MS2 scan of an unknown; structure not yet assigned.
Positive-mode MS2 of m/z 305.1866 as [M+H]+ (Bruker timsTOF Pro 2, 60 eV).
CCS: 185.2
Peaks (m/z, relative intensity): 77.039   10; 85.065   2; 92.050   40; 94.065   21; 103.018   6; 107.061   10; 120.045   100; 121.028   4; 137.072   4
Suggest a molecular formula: C17H24N2O3. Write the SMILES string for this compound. CC(C)(C)NC(=O)c1ccc(NC(=O)C2CCOCC2)cc1.
